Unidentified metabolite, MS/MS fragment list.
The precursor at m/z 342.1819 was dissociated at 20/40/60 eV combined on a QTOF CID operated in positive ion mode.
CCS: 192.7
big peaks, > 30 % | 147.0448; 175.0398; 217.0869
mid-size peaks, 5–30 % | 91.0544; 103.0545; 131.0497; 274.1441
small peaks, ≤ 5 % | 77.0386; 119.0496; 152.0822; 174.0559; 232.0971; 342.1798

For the [M+H]+ case the neutral comes to 342.1819 - 1.0073 = 341.1746 Da.
Note: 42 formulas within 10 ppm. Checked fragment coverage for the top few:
C12H23N9OS 0.0 ppm, 100%
C19H23N3O3 +2.0 ppm, 100%
C14H24ClN7O +4.5 ppm, 100%
C13H24N7O2P +5.0 ppm, 100%
Coverage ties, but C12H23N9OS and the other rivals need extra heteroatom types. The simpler C19H23N3O3 is right (+2.0 ppm; RDBE 10).
Proposed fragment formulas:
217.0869 C13H13O3+, loss of C6H11N3
175.0398 C10H7O3+, loss of C9H17N3
147.0448 C9H7O2+, loss of C10H17N3O; coumaroyl acylium
131.0497 C9H7O+, loss of C10H17N3O2
91.0544 C7H7+, loss of C12H17N3O3; benzyl/tropylium
Portions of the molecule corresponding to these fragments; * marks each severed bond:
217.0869 *C(=O)C1=Cc2ccc(OCCC)cc2OC1
175.0398 *Oc1ccc2c(c1)OCC(C(*)=O)=C2
147.0448 *Oc1ccc2c(c1)OCC(*)=C2
131.0497 *C1=Cc2ccc(*)cc2OC1
Our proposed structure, CCCOc1ccc2c(c1)OCC(C(=O)NC(C)Cn1cccn1)=C2, matches the formula C19H23N3O3.
